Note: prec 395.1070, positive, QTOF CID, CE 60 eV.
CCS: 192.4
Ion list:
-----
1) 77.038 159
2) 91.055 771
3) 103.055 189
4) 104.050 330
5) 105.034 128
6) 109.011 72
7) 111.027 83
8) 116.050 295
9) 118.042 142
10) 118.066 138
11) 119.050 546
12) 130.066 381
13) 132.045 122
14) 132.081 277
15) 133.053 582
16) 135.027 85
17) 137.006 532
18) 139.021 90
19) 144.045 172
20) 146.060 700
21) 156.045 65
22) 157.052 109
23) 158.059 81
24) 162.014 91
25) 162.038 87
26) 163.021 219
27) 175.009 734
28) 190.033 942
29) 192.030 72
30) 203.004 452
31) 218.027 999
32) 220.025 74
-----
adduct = [M+H]+
formula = C21H18N2O4S
smiles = COc1ccccc1-c1nc(C(=O)N2Cc3ccccc3CC2C(=O)O)cs1
